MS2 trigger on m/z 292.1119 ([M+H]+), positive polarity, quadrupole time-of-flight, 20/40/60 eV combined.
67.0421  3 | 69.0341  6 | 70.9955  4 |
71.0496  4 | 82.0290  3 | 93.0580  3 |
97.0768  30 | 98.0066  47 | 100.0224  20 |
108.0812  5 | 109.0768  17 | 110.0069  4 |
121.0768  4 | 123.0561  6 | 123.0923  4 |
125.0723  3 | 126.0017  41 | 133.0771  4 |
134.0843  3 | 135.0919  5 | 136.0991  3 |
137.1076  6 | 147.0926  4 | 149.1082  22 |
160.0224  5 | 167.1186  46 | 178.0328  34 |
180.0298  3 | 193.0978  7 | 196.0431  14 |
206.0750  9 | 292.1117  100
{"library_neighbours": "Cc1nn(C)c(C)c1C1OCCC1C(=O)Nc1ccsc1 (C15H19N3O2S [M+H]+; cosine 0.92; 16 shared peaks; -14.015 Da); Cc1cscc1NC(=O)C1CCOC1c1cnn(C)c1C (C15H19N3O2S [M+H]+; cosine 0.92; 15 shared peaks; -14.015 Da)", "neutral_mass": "291.1041", "formula": "C14H17N3O2S", "smiles": "Cc1c(C2OCCC2C(=O)Nc2ccsc2)cnn1C"}
